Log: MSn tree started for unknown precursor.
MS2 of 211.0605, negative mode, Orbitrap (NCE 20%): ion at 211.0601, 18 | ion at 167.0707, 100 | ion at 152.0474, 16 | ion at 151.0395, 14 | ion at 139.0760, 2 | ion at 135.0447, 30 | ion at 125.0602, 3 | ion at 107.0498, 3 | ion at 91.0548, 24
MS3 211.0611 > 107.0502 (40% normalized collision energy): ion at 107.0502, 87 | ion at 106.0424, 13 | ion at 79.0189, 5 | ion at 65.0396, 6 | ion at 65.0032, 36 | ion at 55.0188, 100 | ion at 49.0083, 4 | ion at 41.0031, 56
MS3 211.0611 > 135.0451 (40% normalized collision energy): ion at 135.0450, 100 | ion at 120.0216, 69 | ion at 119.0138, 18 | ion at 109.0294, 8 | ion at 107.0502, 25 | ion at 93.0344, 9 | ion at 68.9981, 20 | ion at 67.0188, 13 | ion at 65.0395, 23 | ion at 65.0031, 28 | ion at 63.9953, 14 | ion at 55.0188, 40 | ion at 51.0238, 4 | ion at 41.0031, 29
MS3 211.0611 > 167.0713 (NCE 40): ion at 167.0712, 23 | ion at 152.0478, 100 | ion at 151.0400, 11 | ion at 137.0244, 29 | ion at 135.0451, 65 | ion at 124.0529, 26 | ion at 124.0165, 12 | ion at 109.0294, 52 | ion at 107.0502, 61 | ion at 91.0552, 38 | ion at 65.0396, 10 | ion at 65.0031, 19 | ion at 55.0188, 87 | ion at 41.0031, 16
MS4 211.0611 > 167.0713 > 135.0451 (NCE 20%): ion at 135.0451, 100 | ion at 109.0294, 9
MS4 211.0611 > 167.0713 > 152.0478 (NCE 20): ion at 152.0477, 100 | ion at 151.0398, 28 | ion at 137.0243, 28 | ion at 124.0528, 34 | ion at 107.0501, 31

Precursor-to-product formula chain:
C10H11O5- -(C3H4O4)-> C7H7O-
C10H11O5- -(C2H4O3)-> C8H7O2-
C10H11O5- -(CO2)-> C9H11O3- -(CH4O)-> C8H7O2-
C10H11O5- -(CO2)-> C9H11O3- -(CH3)-> C8H8O3-
ADDUCT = [M-H]-
FORMULA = C10H12O5
SMILES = c1(OC)cc(C(C)CC(=O)O)oc(=O)c1
NAME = 3-(4-methoxy-6-oxopyran-2-yl)butanoic acid
